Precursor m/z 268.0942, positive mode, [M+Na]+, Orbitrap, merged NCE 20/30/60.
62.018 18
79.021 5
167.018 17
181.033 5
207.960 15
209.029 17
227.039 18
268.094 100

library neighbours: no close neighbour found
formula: C14H15NO3
rdbe: 8
